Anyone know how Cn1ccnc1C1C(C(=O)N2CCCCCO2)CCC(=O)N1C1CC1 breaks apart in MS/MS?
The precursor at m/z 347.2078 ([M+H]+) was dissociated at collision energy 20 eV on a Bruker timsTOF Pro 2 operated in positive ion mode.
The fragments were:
big peaks, >30%: 347.2086 [C18H27N4O3+] 246.1244 [C13H16N3O2+] 290.1510 [C15H20N3O3+]. mid-size peaks, 5-30%: 150.1034 [C8H12N3+]. small peaks, <5%: 189.0668 [C10H9N2O2+] 218.1298 [C12H16N3O+] 265.1560 [C14H21N2O3+].
Ion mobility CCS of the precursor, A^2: 179.3
